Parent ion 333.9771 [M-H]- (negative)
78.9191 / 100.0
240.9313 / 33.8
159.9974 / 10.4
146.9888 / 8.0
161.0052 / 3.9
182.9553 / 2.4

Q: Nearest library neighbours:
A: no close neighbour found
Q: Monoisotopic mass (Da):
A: 334.9840
Q: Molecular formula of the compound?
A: C12H10BrN5S
Q: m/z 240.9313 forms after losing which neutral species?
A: C5H5N2
Q: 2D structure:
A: Cc1nc2[nH]c(SCc3ncccn3)nc2cc1Br
Q: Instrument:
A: Bruker timsTOF Pro 2
Q: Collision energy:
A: 60 eV
Q: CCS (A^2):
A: 170.0
